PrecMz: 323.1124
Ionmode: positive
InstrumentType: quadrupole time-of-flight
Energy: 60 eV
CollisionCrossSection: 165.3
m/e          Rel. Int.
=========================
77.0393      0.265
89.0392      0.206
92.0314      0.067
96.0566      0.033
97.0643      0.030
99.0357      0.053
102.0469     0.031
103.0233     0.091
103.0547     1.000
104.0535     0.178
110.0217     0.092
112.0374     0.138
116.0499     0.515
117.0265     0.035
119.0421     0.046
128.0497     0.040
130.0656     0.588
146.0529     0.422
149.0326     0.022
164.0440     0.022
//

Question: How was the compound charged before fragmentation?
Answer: [M+H]+
Question: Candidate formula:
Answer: C15H13F3N4O
Question: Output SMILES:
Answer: Cn1ncc(NC(=O)CCc2ccc(C#N)cc2)c1C(F)(F)F
